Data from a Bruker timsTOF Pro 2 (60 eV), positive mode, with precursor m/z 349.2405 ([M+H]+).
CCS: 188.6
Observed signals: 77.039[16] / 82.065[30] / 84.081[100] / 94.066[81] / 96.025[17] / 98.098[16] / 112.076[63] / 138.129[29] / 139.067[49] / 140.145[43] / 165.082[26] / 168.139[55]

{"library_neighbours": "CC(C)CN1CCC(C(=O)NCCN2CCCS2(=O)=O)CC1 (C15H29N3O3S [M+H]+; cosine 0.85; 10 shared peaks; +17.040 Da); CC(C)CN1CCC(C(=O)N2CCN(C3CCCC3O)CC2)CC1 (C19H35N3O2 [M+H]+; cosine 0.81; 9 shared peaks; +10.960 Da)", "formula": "C19H29FN4O", "precursor_ion": "C19H30FN4O+", "fragments": "168.139 C10H18NO+; 140.145 C9H18N+; 139.067 C7H8FN2+; 112.076 C6H10NO+; 84.081 C5H10N+", "groups": "amide, tertiary amine, pyridine, piperidine, piperazine, aryl fluoride", "smiles": "CC(C)CN1CCC(C(=O)N2CCN(c3ccc(F)cn3)CC2)CC1", "name": "1-(5-fluoropyridin-2-yl)-4-[1-(2-methylpropyl)piperidine-4-carbonyl]piperazine"}
